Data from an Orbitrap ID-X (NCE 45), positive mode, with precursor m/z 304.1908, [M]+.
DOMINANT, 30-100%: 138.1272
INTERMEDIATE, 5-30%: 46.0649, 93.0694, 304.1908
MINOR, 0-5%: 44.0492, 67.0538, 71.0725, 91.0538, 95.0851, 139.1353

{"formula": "C18H26NO3+", "class": "Alkaloids and derivatives > Tropane alkaloids", "name": "Methylatropine", "smiles": "O(C(=O)C(CO)c1ccccc1)C1CC2CCC(C1)[N+]2(C)C"}
